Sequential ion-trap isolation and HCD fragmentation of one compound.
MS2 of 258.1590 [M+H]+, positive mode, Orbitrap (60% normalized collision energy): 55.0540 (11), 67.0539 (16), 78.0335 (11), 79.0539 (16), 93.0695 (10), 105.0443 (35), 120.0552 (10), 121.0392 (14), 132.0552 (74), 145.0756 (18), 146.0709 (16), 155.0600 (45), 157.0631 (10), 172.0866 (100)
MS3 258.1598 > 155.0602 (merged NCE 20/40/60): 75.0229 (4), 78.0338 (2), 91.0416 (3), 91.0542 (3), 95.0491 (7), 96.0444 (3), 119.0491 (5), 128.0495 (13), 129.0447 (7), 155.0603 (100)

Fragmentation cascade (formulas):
C15H20N3O+ -(C5H13NO)-> C10H7N2+
Give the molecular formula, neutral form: C15H19N3O. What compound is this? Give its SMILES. N#Cc1cccnc1N1CCCC1C1CCCOC1.
